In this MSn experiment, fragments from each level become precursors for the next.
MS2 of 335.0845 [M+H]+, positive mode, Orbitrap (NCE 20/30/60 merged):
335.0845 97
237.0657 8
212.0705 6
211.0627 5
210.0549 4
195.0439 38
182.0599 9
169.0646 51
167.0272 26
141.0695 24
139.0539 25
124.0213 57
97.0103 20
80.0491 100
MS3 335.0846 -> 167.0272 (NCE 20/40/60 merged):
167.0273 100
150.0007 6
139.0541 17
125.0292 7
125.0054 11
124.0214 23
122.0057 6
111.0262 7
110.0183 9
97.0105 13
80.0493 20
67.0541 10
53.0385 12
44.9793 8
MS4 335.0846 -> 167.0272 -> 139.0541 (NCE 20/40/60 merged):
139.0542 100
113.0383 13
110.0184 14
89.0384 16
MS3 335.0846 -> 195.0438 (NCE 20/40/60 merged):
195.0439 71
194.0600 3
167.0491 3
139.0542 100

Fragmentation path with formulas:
C19H15N2O2S+ -(C12H8O)-> C7H7N2OS+
C19H15N2O2S+ -(C6H8N2S)-> C13H7O2+
Formula	C19H14N2O2S
Smiles	Cc1ccsc1C=NNC(=O)c1cc2c(ccc3ccccc32)o1
